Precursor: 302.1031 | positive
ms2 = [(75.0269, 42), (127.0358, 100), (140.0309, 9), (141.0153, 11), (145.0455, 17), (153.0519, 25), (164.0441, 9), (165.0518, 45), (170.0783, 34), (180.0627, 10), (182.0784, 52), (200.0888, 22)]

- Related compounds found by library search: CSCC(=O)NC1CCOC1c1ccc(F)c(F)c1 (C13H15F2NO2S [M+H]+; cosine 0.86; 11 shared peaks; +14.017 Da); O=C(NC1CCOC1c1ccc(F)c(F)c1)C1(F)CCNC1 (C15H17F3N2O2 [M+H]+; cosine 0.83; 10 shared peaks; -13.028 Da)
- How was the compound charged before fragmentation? [M+H]+
- Formula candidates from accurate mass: C9H12F5N5O (-1.3 ppm), C16H15NO5 (+2.7 ppm), C9H13ClFN9 (-2.7 ppm), C14H17F2NO2S (+3.4 ppm), C11H16ClF4N3 (-3.5 ppm); 38 CHNOPSFCl formulas within 10 ppm
- Which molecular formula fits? C14H17F2NO2S
- Resolved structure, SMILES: C1(NC(=O)C(C)SC)CCOC1c1ccc(F)c(F)c1
- Instrument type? Bruker timsTOF Pro 2
- Energy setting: 40 eV
